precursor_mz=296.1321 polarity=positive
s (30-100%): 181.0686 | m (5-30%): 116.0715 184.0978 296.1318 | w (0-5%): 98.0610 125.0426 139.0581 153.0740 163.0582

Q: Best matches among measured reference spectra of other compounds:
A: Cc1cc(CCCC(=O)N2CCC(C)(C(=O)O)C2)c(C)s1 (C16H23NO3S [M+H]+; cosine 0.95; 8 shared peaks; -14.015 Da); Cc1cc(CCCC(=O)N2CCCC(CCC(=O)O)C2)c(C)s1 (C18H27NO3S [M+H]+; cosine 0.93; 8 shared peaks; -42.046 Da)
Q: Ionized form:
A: [M+H]+
Q: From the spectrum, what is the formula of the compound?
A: C15H21NO3S
Q: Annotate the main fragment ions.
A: 184.0978 C9H14NO3+; 181.0686 C10H13OS+; 116.0715 C5H10NO2+
Q: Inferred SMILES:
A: Cc1cc(CCCC(=O)N2CCC(C(=O)O)C2)c(C)s1
Q: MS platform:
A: Bruker timsTOF Pro 2
Q: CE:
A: 20 eV
Q: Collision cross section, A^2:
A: 167.0
